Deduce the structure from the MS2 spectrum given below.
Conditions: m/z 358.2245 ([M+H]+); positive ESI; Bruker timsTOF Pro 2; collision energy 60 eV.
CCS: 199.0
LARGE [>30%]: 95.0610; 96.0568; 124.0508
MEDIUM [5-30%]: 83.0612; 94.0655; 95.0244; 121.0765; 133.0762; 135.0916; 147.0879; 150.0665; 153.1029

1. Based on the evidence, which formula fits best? C19H27N5O2
2. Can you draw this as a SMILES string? Cn1cc(C2CN(c3cncc(OC4CCCCC4)n3)CC2CO)cn1
